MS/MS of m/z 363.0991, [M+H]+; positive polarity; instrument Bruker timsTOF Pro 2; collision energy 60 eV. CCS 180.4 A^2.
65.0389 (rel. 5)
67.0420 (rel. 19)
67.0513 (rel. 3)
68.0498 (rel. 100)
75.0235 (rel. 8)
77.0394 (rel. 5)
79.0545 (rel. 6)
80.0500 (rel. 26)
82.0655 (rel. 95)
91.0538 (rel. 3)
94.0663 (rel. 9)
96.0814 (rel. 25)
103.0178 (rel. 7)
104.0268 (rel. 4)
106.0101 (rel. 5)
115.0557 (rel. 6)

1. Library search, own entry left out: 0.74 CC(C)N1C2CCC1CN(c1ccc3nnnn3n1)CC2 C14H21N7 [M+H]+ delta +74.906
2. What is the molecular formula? C15H17F3N2O3S
3. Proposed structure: C=CCN(C1CC1)S(=O)(=O)c1ccc(C(=O)NCC(F)(F)F)cc1
